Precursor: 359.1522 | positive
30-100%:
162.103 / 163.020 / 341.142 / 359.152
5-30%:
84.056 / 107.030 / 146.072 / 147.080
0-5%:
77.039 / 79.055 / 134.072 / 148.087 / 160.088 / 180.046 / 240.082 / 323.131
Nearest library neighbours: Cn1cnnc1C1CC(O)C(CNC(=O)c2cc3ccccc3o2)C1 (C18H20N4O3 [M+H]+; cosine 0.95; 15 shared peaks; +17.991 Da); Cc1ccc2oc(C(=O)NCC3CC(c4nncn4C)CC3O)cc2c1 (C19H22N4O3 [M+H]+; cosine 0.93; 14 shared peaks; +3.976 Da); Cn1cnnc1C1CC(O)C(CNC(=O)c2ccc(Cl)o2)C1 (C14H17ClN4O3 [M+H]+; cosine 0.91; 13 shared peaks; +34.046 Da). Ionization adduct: [M+H]+. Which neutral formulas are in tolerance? C11H25ClFN6O2P (0.0 ppm), C18H19FN4O3 (+2.2 ppm), C15H25F3O4S (+6.6 ppm), C16H27N2O3PS (-8.6 ppm), C15H21ClF2N6 (-9.8 ppm); 76 CHNOPSFCl formulas within 10 ppm. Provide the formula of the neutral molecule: C18H19FN4O3. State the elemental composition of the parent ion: C18H20FN4O3+. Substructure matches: amide, alcohol, benzene ring, furan, aryl fluoride. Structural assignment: c1ccc(F)c2oc(C(=O)NCC3CC(c4nncn4C)CC3O)cc12. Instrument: Bruker timsTOF Pro 2. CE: stepped 20/40/60 eV. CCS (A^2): 186.9.
